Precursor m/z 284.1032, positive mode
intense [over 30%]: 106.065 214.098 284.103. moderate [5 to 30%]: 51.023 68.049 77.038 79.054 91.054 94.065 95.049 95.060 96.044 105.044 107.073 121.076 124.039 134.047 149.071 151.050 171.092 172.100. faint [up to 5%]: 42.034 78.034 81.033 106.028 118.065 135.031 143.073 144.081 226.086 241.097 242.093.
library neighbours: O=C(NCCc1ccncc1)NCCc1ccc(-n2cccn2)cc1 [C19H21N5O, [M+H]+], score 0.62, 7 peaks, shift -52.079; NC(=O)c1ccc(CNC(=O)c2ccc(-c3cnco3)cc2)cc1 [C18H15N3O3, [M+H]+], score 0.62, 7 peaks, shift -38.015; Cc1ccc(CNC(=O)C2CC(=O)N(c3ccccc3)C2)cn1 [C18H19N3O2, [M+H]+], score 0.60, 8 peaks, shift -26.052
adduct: [M+H]+
formula: C15H13N3O3
fragments: 242.093 C13H12N3O2+; 95.049 C6H7O+; 91.054 C7H7+; 79.054 C6H7+; 77.038 C6H5+
diagnostic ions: 77.038 = phenyl
smiles: Cc1ccc(-n2c(-c3ccc(O)cc3O)n[nH]c2=O)cc1
instrument: Orbitrap ID-X, MSn scans merged into one pseudo-MS2
collision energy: merged NCE 20/40/45/60
